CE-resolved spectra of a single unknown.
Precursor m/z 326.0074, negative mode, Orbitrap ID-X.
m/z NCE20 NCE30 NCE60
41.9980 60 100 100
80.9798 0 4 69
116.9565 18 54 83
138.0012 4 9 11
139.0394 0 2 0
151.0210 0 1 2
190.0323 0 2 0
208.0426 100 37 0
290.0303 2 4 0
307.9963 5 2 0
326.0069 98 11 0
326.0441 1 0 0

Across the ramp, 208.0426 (C10H10NO2S-) is the base peak at the low end and 41.9980 (CNO-) at the high end.
PRECURSOR_TYPE: [M-H]-. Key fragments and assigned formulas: 208.0426 C10H10NO2S-; 138.0012 C6H4NOS-; 116.9565 C4H2ClS-; 80.9798 C4HS-; 41.9980 CNO-. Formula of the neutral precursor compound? C14H14ClNO2S2. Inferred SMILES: O=C(NCC1(O)CCCc2sccc21)c1ccc(Cl)s1.
